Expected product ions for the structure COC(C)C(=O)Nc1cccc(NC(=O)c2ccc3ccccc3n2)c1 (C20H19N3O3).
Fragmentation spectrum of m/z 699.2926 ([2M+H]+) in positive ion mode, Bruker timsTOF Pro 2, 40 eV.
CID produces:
INTENSE (>30%)	350.148 [C20H20N3O3+]
MODERATE (5-30%)	264.114 [C16H14N3O+]
FAINT (<5%)	54.036
CCS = 250.1
